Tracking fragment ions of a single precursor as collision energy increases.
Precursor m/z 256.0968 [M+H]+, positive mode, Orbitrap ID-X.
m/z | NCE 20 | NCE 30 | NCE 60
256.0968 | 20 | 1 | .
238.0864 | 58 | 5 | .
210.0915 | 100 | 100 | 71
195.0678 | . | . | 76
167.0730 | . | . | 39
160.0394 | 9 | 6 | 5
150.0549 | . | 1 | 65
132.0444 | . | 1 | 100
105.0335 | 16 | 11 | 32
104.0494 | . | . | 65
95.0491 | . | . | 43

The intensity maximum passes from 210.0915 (C14H12NO+) at low energy to 132.0444 (C8H6NO+) at high energy.
Q: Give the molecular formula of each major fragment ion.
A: 238.0864 C15H12NO2+; 210.0915 C14H12NO+; 195.0678 C13H9NO+; 167.0730 C12H9N+; 150.0549 C8H8NO2+; 132.0444 C8H6NO+; 105.0335 C7H5O+; 104.0494 C7H6N+
Q: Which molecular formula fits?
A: C15H13NO3
Q: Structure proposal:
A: Nc1c(CC(=O)O)cccc1C(=O)c1ccccc1
Q: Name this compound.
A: Amfenac
